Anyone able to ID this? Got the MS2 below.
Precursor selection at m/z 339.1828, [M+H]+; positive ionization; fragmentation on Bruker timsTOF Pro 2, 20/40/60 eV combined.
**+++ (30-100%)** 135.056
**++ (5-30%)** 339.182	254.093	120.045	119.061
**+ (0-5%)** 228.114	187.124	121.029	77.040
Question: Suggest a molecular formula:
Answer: C19H22N4O2
Question: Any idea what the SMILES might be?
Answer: C1CCCC1NC(=O)c1ccc(NC(=O)c2cc3n(n2)CCC3)cc1
